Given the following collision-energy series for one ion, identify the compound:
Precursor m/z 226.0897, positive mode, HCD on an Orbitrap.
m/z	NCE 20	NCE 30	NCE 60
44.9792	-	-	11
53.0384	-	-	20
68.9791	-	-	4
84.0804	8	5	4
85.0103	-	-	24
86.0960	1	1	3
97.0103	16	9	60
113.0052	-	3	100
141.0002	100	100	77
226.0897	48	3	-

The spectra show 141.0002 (C6H5O2S+) as the strongest signal at low energy, with 113.0052 (C5H5OS+) taking its place at high energy.
adduct	[M+H]+
formula	C11H15NO2S
smiles	O=C(O)c1ccc(CN2CCCCC2)s1
